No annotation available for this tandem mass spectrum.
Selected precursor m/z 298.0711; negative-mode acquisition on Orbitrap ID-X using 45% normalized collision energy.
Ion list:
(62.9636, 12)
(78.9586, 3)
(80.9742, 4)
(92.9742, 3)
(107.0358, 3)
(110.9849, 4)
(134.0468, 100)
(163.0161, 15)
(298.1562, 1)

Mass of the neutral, [M-H]- basis: 298.0711 + 1.0073 = 299.0784 Da
Formula: C10H14N5O4P, +0.1 ppm, RDBE 7 (one of 21 candidates at 5 ppm).
Can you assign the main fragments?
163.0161 C5H8O4P-, loss of C5H5N5
134.0468 C5H4N5-, loss of C5H9O4P
110.9849 CH4O4P-, loss of C9H9N5
80.9742 H2O3P-, loss of C10H11N5O
62.9636 O2P-, loss of C10H13N5O2
The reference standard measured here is Besifovir, C10H14N5O4P, O=P(O)(O)COC1(Cn2cnc3cnc(N)nc32)CC1.
